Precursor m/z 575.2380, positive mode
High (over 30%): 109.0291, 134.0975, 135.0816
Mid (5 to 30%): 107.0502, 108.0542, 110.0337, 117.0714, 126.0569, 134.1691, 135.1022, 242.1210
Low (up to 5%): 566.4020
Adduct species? [2M+H]+. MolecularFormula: C16H17NO4. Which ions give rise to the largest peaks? 135.0816 C9H11O+, 134.0975 C9H12N+, 126.0569 C6H8NO2+, 109.0291 C6H5O2+, 107.0502 C7H7O+. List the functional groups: carboxylic acid, amide, benzene ring, furan. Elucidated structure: CCC(NC(=O)c1coc(C)c1)(C(=O)O)c1ccccc1. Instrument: Bruker timsTOF Pro 2. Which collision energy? 60 eV. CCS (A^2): 235.4.
